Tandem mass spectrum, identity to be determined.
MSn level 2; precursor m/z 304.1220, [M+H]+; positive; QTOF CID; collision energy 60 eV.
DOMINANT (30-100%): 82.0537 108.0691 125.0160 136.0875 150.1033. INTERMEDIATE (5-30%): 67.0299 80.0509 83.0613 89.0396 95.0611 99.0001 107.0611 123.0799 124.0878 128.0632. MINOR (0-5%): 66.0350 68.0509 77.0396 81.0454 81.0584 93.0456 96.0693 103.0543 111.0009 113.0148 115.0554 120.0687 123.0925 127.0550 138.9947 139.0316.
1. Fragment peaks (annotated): 136.0875 C7H10N3+, 125.0160 C7H6Cl+, 108.0691 C6H8N2+
2. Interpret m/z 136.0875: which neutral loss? C9H9ClO
3. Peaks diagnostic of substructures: 125.0160 = chlorobenzyl
4. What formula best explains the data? C16H18ClN3O
5. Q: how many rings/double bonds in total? 9
6. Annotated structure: Cc1cc(N2CCC(O)C2c2ccc(Cl)cc2)nc(C)n1
7. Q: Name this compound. rac-(2R,3R)-2-(4-chlorophenyl)-1-(2,6-dimethylpyrimidin-4-yl)pyrrolidin-3-ol
